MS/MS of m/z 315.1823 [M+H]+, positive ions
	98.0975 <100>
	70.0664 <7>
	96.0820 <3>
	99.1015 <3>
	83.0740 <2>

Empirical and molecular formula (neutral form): C17H22N4O2. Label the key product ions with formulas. 98.0975 C6H12N+, 96.0820 C6H10N+, 70.0664 C4H8N+. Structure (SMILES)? Cc1cc(C(=O)Nc2ccccc2NC2CCN(C)CC2)on1. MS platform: Bruker timsTOF Pro 2. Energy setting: 40 eV. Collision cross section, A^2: 174.5.
